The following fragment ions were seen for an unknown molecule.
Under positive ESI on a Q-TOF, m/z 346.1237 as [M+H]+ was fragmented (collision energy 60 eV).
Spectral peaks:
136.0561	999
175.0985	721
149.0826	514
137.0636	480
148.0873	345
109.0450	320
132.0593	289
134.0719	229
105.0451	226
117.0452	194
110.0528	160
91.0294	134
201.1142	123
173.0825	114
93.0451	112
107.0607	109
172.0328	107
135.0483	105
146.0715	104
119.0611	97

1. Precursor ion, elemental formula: C17H18ClFN5+
2. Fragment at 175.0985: C9H11N4+
3. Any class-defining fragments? 109.0450 = fluorobenzyl
4. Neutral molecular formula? C17H17ClFN5
5. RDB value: 11
6. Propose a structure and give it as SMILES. c1(C)c(C)nnc(N2CCN(c3ccc(F)cc3Cl)CC2)c1C#N
